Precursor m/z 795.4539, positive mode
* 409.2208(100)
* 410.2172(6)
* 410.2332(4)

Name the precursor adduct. [2M+Na]+. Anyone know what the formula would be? C21H30N4O3. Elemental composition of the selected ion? C42H60N8NaO6+. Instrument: Bruker timsTOF Pro 2. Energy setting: stepped 20/40/60 eV. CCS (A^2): 285.0.
